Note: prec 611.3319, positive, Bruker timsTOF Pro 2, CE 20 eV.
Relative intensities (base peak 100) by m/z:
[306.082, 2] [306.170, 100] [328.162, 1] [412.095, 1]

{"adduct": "[2M+H]+", "formula": "C17H23NO4", "fragments": "306.170 C17H24NO4+"}
